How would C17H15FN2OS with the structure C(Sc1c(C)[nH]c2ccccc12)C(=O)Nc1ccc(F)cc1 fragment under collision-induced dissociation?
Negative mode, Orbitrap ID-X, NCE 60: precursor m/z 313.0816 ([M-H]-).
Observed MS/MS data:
161.0305 (1.000)
130.0662 (0.270)
110.0411 (0.116)
142.0663 (0.059)
160.0227 (0.046)
168.0456 (0.030)
41.0030 (0.021)
